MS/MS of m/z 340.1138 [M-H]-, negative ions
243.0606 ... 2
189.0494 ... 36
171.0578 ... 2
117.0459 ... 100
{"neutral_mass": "341.1198", "formula": "C18H19N3O2S", "smiles": "Cc1csc(-c2ccc(NC(=O)C3CC(=O)N(C4CC4)C3)cc2)n1", "instrument": "Bruker timsTOF Pro 2", "collision_energy": "60 eV", "ccs": "202.9"}
